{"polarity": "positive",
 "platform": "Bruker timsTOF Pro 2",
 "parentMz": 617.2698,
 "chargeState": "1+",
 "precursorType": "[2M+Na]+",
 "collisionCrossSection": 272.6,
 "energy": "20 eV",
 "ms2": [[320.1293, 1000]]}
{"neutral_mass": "297.1399", "formula": "C15H23NO3S", "fragments": "320.1293 C15H23NNaO3S+"}
